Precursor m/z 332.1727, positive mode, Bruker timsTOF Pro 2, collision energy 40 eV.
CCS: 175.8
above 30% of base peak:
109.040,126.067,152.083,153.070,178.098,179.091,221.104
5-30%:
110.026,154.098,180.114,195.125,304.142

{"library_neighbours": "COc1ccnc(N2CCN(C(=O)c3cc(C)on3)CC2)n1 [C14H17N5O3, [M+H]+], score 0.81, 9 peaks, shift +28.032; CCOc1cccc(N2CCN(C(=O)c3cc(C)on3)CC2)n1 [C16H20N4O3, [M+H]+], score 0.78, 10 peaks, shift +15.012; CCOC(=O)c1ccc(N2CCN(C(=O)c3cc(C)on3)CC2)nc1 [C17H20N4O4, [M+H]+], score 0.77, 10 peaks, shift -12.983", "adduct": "[M+H]+", "formula": "C16H21N5O3", "fragments": "221.104 C10H13N4O2+; 178.098 C9H12N3O+; 152.083 C7H10N3O+", "groups": "amide; piperazine; pyrimidine", "smiles": "CCOc1cc(C)nc(N2CCN(C(=O)c3cc(C)on3)CC2)n1"}
